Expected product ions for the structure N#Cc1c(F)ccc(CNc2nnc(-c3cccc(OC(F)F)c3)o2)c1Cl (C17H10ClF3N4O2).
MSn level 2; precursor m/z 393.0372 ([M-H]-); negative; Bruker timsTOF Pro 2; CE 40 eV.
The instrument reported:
TALL (above 30% of base peak): 225.0356, 153.9860
MEDIUM (5-30%): 208.0073, 107.0312, 178.9807, 118.0294
SHORT (below 5%): 183.0427, 183.0383, 178.9848, 157.0217, 118.0353
CCS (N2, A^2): 190.7
